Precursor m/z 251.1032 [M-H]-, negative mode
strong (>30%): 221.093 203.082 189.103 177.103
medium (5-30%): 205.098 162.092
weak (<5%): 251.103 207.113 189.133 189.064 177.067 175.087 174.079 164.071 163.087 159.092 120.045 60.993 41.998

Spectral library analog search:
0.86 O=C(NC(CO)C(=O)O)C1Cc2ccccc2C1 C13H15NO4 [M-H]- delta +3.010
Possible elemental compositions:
C10H18F2N2OS (-1.2 ppm), C7H17ClN6O2 (+1.3 ppm), C12H16N2O4 (-2.1 ppm); 6 CHNOPSFCl formulas within 5 ppm
Formula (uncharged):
C12H16N2O4
Structural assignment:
CN(C)c1cccc(C(=O)NC(CO)C(=O)O)c1
Which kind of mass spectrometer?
Orbitrap ID-X
Energy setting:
NCE 30
